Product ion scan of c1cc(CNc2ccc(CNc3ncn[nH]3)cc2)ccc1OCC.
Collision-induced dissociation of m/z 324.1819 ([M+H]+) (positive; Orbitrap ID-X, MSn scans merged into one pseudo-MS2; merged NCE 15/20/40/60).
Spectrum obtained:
STRONG [over 30%]: 240.138 / 135.080 / 107.049
MEDIUM [5 to 30%]: 140.107 / 106.065 / 95.049 / 77.038 / 51.023
